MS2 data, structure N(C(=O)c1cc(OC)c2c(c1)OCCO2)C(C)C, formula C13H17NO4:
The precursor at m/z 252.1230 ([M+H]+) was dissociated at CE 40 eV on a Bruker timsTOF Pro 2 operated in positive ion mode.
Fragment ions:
<193.051, 31> "C10H9O4+"
<167.071, 100> "C9H11O3+"
<165.055, 23> "C9H9O3+"
<152.047, 61>
<137.023, 26> "C7H5O3+"
<136.052, 60> "C8H8O2+"
<124.052, 19> "C7H8O2+"
<123.045, 32> "C7H7O2+"
<111.044, 23> "C6H7O2+"
<107.049, 32> "C7H7O+"
<95.049, 56> "C6H7O+"
<77.039, 27> "C6H5+"
CCS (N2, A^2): 157.5
